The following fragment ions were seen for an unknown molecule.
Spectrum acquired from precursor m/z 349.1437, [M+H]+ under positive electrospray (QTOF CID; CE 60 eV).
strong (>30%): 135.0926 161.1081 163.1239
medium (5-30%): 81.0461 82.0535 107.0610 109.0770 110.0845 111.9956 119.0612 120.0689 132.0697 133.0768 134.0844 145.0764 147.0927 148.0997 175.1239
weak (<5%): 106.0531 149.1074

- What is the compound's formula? C17H21ClN4O2
- Anyone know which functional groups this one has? amide; pyridine; imidazole; aryl chloride
- What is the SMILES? CCn1ccnc1C(NC(=O)c1ccc(Cl)cn1)C1CCOCC1
- Name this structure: 5-chloro-N-[(1-ethyl-1H-imidazol-2-yl)(oxan-4-yl)methyl]pyridine-2-carboxamide
